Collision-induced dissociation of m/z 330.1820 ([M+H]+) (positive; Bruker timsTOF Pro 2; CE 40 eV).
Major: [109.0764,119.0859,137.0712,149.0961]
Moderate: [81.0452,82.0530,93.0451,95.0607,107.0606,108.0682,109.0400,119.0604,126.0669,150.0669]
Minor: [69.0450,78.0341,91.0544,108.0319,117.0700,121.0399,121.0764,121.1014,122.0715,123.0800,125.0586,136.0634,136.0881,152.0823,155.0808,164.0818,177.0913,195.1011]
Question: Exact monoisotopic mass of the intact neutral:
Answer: 329.1739
Question: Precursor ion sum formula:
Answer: C18H24N3O3+
Question: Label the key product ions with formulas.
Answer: 149.0961 C10H13O+; 137.0712 C7H9N2O+; 119.0859 C9H11+; 109.0764 C6H9N2+; 82.0530 C4H6N2+
Question: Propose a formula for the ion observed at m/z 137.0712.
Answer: C7H9N2O+
Question: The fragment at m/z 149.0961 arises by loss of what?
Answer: C8H11N3O2
Question: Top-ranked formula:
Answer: C18H23N3O3
Question: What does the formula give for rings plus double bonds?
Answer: 9
Question: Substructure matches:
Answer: amide, benzene ring, imidazole
Question: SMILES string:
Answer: Cc1cc(C)c(OCC(=O)NC2(c3ncc[nH]3)CCOC2)c(C)c1
